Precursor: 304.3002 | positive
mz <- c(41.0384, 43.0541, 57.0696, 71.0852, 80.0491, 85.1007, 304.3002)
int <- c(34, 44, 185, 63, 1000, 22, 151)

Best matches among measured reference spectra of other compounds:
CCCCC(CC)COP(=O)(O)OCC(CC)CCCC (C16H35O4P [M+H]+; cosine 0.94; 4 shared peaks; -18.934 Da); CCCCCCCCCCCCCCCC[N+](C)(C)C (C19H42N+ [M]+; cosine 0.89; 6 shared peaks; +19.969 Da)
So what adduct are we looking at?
[M]+
Which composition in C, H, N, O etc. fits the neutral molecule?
C21H38N+
Write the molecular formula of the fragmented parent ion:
C21H38N+
What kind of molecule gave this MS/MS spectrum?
Pyridinium derivatives
Any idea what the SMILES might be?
CCCCCCCCCCCCCCCC[n+]1ccccc1
Name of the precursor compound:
Cetylpyridinium
Which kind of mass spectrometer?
Orbitrap ID-X
CE:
45% (normalized)
